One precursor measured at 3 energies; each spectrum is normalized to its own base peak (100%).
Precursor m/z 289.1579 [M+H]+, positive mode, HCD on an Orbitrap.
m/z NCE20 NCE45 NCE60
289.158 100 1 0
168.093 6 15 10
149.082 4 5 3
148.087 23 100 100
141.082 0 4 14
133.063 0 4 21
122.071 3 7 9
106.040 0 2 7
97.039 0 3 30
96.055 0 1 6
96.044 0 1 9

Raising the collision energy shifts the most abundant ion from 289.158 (C14H18FN6+) to 148.087 (C8H10N3+).
- What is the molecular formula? C14H17FN6
- Annotation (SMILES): CCc1ncnc(N2CCN(c3ncccn3)CC2)c1F
